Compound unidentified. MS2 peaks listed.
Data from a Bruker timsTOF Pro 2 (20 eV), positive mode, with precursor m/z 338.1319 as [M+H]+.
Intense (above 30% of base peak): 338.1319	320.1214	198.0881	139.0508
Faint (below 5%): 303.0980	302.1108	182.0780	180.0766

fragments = 320.1214 C16H16F2N3O2+, 302.1108 C16H14F2N3O+, 198.0881 C8H12N3O3+, 182.0780 C10H10F2N+
formula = C16H17F2N3O3
smiles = COc1cc(C(=O)N2CC(O)CC2c2cc(F)ccc2F)nn1C
name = 5-(2,5-difluorophenyl)-1-(5-methoxy-1-methyl-1H-pyrazole-3-carbonyl)pyrrolidin-3-ol
